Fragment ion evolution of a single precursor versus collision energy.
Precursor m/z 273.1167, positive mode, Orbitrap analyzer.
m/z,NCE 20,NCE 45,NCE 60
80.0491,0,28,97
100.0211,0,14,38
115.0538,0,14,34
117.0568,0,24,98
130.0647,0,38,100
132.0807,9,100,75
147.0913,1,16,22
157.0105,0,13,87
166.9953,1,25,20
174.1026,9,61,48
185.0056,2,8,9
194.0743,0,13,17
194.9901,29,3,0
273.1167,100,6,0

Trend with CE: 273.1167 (C14H17N4S+) dominant early, 130.0647 (C9H8N+) dominant late.
Q: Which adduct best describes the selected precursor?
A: [M+H]+
Q: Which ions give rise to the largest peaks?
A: 194.0743 C9H12N3S+; 147.0913 C9H11N2+; 132.0807 C9H10N+; 130.0647 C9H8N+; 117.0568 C8H7N+; 115.0538 C9H7+; 80.0491 C5H6N+
Q: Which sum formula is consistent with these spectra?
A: C14H16N4S
Q: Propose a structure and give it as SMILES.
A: c1cncc(C2CCCN2c2nc(C3CC3)ns2)c1
